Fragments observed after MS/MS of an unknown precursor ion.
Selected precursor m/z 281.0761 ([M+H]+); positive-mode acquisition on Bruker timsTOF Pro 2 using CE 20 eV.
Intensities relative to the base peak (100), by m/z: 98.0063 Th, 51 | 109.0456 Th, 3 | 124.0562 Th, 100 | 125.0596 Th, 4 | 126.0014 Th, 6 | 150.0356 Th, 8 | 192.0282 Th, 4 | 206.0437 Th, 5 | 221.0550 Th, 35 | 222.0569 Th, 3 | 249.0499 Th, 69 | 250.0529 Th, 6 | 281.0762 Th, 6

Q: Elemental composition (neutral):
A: C13H13FN2O2S
Q: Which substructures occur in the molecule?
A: amide, methoxy, benzene ring, thiazole, aryl fluoride
Q: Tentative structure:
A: COCc1ncc(C(=O)NCc2ccc(F)cc2)s1
